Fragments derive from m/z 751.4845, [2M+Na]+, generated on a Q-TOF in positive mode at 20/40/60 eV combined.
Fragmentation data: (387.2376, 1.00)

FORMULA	C19H32N4O3
